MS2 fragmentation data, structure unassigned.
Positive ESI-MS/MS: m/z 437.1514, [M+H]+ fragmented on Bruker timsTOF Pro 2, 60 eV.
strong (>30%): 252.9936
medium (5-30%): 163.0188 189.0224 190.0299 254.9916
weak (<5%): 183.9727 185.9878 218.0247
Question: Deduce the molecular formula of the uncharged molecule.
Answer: C21H26Cl2N4O2
Question: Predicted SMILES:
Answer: Cc1cc(C(=O)N2CCC(C3OCCCC3N)CC2)nn1-c1ccc(Cl)cc1Cl
